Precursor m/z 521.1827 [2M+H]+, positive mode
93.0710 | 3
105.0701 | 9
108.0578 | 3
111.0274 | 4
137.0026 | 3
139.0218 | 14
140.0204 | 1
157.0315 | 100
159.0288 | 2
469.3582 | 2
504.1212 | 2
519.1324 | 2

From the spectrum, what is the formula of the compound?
C15H16O2S
Note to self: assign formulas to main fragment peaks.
157.0315 C7H9O2S+; 139.0218 C7H7OS+; 111.0274 C6H7S+; 105.0701 C8H9+; 93.0710 C7H9+
Structure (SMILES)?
Cc1ccccc1S(=O)(=O)C(C)c1ccccc1
MS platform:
Bruker timsTOF Pro 2
Energy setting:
20/40/60 eV combined
CCS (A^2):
213.6
